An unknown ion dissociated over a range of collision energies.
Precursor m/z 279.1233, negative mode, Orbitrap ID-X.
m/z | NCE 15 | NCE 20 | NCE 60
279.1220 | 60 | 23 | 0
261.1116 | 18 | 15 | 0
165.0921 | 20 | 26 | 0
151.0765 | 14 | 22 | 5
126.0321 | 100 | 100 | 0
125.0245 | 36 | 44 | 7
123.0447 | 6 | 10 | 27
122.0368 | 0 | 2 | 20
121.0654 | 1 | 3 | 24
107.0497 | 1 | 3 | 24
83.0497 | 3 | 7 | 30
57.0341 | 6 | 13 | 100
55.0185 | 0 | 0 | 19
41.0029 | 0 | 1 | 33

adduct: [M-H]-
formula: C15H20O5
np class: Terpenoids / Sesquiterpenoids / Germacrane sesquiterpenoids
smiles: CC1=C2CC3OC3(C)CCC3OC3(C)CC2(O)OC1=O
